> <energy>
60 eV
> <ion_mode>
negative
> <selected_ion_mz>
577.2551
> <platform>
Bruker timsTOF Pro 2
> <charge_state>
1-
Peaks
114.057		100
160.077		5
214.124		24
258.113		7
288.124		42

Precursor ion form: [2M-H]-. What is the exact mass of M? 289.1314. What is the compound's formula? C16H19NO4. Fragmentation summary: 288.124 C16H18NO4-; 214.124 C14H16NO-; 114.057 C5H8NO2-. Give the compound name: 1-[2-(3,4-dihydro-1H-2-benzopyran-1-yl)acetyl]pyrrolidine-3-carboxylic acid. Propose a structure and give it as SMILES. O=C(O)C1CCN(C(=O)CC2OCCc3ccccc32)C1.
